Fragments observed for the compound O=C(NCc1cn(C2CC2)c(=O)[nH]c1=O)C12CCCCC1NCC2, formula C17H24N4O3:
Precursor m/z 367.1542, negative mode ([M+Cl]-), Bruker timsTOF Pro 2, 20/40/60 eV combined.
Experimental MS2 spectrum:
HIGH (>30%): 108.0455, 288.1717, 331.1774
CCS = 187.1
